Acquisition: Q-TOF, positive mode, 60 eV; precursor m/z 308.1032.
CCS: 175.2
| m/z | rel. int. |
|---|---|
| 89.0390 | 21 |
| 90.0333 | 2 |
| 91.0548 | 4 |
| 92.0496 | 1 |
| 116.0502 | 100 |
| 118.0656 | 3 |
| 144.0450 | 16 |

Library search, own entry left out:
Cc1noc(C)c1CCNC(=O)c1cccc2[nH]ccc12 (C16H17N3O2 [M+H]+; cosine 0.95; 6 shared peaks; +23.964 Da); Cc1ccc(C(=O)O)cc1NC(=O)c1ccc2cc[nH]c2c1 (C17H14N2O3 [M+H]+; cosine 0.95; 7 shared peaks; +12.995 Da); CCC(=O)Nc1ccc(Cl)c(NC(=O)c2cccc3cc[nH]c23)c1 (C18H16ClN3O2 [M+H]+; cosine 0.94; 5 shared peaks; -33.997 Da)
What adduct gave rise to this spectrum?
[M+H]+
So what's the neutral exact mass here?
307.0957
Top-ranked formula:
C17H13N3O3
Give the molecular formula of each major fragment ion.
144.0450 C9H6NO+, 118.0656 C8H8N+, 116.0502 C8H6N+
Double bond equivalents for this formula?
13
functional_groups:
amide; benzene ring; indole
Annotated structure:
Cn1c(=O)oc2cc(NC(=O)c3ccc4cc[nH]c4c3)ccc21
